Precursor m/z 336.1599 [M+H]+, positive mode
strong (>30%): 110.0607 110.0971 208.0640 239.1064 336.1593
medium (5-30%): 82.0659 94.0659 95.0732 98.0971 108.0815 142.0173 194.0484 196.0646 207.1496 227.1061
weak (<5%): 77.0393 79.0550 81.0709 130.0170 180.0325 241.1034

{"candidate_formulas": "C14H21N7OS (-0.6 ppm), C9H24F2N5O4P (-2.3 ppm), C16H22ClN5O (+4.0 ppm), C11H22ClF4N5 (+7.9 ppm), C10H21N7O6 (-8.1 ppm); 43 CHNOPSFCl formulas within 10 ppm", "formula": "C16H22ClN5O", "precursor_ion": "C16H23ClN5O+", "fragments": "239.1064 C11H16ClN4+, 110.0971 C7H12N+, 110.0607 C6H8NO+", "smiles": "Cc1nc(CN2CCC(CNc3ncc(Cl)cn3)CC2)oc1C", "instrument": "Bruker timsTOF Pro 2", "collision_energy": "20/40/60 eV combined"}
